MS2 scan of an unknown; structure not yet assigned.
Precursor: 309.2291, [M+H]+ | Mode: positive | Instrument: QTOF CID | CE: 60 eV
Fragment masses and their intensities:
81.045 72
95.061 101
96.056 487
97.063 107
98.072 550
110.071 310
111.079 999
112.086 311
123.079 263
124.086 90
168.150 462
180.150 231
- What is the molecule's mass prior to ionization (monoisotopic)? 308.2212
- Formula, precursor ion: C16H29N4O2+
- Neutral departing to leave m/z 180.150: C6H11NO2
- Proposed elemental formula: C16H28N4O2
- Write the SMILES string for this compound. Cn1nc(CC(C)(C)C)cc1NC(=O)CNC(=O)C(C)(C)C
